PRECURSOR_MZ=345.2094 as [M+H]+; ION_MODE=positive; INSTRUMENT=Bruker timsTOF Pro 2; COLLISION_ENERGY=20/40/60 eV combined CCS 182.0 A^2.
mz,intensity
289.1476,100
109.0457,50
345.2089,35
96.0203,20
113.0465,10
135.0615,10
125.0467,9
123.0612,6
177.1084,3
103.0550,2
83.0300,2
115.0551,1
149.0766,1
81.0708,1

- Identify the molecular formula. C19H25FN4O
- Which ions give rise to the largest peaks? 289.1476 C15H18FN4O+; 109.0457 C7H6F+; 96.0203 C3H2N3O+
- Identify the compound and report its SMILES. CC1(Cc2ccc(F)cc2)CCCN1C(=O)c1ncn(C(C)(C)C)n1
